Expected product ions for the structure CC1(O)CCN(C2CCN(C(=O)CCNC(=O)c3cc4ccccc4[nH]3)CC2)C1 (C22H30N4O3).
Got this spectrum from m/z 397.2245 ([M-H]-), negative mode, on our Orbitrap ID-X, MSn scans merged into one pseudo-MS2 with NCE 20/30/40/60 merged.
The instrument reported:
mz,abundance
41.998,100
116.051,60
141.046,3
159.056,93
170.061,5
177.047,3
238.049,2
265.059,3
331.051,6
397.224,21
